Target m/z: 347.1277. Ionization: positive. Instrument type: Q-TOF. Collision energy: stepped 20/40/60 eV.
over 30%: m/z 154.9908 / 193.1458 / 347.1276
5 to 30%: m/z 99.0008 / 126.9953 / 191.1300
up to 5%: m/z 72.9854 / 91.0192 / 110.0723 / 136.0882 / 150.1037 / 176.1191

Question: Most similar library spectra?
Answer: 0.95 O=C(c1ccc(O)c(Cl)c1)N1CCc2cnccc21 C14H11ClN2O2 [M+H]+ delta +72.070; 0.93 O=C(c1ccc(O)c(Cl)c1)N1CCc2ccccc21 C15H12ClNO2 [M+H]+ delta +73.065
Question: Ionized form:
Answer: [M+H]+
Question: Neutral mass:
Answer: 346.1197
Question: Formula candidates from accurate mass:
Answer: C14H20ClFN4O3 (-1.1 ppm), C17H19ClN4O2 (+2.2 ppm), C15H15FN6O3 (+4.2 ppm), C10H13F3N10O (-6.3 ppm); 87 CHNOPSFCl formulas within 10 ppm
Question: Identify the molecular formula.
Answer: C17H19ClN4O2
Question: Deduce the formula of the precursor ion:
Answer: C17H20ClN4O2+
Question: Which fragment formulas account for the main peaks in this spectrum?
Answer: 193.1458 C10H17N4+, 154.9908 C7H4ClO2+, 99.0008 C5H4Cl+
Question: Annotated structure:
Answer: O=C(c1ccc(O)c(Cl)c1)N1CCC(c2n[nH]c(C3CC3)n2)CC1
Question: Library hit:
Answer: 2-chloro-4-[4-(5-cyclopropyl-1H-1,2,4-triazol-3-yl)piperidine-1-carbonyl]phenol
